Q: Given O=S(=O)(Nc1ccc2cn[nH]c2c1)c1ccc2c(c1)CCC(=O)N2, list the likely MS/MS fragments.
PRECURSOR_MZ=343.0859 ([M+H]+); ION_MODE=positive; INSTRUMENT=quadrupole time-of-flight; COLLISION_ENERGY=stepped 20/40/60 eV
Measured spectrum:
79.043 ... 3
104.050 ... 3
105.047 ... 11
106.054 ... 18
132.056 ... 10
133.064 ... 56
147.069 ... 2
343.087 ... 100
